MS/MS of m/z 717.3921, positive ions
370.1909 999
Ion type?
[2M+Na]+
Identify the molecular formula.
C19H26FN3O2
Instrument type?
Bruker timsTOF Pro 2
Collision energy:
40 eV
Collision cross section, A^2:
266.3
